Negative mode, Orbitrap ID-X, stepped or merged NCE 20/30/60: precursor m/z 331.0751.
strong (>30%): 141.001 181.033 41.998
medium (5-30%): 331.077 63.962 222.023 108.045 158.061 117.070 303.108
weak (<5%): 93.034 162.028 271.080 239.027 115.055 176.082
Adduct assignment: [M-H]-. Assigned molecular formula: C16H16N2O4S. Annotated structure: O=C(NOCc1cccnc1)C1CCS(=O)(=O)c2ccccc21.
